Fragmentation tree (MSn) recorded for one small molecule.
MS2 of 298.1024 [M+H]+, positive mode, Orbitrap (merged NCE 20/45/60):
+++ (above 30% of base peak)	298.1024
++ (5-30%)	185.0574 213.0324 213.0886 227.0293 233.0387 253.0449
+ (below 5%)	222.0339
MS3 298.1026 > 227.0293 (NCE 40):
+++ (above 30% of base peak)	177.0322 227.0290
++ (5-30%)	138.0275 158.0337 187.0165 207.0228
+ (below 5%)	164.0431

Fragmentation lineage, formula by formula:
C13H14F6N+ -(C4H9N)-> C9H5F6+
- Provide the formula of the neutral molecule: C13H13F6N
- Identify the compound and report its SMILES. FC(F)(F)c1cc(C2CCCCN2)cc(C(F)(F)F)c1
- Any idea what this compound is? (2S)-2-[3,5-bis(trifluoromethyl)phenyl]piperidine
